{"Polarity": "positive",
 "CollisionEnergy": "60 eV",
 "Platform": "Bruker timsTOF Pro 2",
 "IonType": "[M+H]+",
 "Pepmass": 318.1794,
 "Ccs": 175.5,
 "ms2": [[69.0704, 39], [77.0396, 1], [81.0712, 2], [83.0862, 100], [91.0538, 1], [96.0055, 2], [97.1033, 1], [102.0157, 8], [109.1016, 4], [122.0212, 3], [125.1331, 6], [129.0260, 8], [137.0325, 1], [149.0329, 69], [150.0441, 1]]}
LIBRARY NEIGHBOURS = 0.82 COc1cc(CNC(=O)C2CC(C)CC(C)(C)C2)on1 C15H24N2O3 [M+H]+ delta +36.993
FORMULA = C15H22F3N3O
FRAGMENTS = 149.0329 C5H4F3N2+; 83.0862 C6H11+; 69.0704 C5H9+
RDBE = 5
SMILES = CC1CCC(C)(C(=O)NCc2nc(C(F)(F)F)c[nH]2)C1(C)C
